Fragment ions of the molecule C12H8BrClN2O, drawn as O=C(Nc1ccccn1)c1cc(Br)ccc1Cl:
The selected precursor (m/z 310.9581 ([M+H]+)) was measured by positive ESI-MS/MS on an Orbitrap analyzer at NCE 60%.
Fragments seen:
- LARGE (above 30% of base peak): 96.044 216.906 [C7H3BrClO+]
- MEDIUM (5-30%): 51.023 78.033 [C5H4N+] 128.002
- SMALL (below 5%): 206.920 292.948 [C12H7BrClN2+]
